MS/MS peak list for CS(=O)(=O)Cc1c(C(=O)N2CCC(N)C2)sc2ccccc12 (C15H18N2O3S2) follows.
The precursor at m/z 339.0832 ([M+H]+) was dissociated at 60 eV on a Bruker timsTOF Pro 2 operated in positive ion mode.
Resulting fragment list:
91.055 7
103.055 7
115.055 7
135.027 16 C8H7S+
145.011 8 C9H5S+
146.019 15 C9H6S+
147.027 100 C9H7S+
159.027 6 C10H7S+
175.022 94 C10H7OS+
186.038 18 C11H8NS+
187.022 8 C11H7OS+
191.018 12
202.033 11 C11H8NOS+
212.042 23
213.049 22 C12H9N2S+
214.037 12
Ion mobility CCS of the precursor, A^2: 173.9
